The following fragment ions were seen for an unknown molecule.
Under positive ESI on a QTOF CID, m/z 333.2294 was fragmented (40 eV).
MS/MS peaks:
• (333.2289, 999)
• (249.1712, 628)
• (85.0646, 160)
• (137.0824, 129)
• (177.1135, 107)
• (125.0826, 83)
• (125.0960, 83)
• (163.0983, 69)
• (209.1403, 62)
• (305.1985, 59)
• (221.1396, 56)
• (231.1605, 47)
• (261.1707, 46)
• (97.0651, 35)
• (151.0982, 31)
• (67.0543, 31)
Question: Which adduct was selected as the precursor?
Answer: [M+H]+
Question: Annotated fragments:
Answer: 249.1712 C13H21N4O+, 137.0824 C6H9N4+, 85.0646 C5H9O+
Question: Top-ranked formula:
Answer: C18H28N4O2
Question: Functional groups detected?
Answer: pyrrolidine
Question: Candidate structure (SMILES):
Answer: C1COC(Cn2c(C3CC3)nnc2N2CCCC2C2CCCO2)C1
